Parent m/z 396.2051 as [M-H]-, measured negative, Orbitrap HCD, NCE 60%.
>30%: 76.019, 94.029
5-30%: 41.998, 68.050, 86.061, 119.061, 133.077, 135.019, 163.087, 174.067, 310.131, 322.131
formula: C21H27N5O3
fragments: 322.131 C17H16N5O2-, 310.131 C16H16N5O2-, 133.077 C8H9N2-, 76.019 C5H2N-, 41.998 CNO-
smiles: CC1CN(c2ccc(NC(=O)c3ccc(N4CCOCC4)nc3)cn2)CC(C)O1
